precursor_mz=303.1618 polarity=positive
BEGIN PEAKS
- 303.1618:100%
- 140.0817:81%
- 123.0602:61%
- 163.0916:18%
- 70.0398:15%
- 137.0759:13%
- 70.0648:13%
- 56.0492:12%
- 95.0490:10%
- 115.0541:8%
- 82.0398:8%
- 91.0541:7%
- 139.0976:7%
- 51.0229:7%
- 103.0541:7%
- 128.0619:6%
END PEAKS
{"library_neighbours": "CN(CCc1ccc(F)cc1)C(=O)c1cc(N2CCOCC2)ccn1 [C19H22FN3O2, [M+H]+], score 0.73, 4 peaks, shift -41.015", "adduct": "[M+H]+", "neutral_mass": "302.1543", "candidate_formulas": "C16H19FN4O (+0.8 ppm), C12H24F2O6 (+1.4 ppm), C15H26O4S (-2.2 ppm), C8H23FN6O3S (+2.9 ppm), C19H18N4 (+4.6 ppm); 10 CHNOPSFCl formulas within 5 ppm", "formula": "C16H19FN4O", "smiles": "Cc1cc(CCC(=O)N2CC(Cn3ccnn3)C2)ccc1F", "instrument": "Orbitrap ID-X, MSn scans merged into one pseudo-MS2", "collision_energy": "stepped or merged NCE 20/30/40/60"}
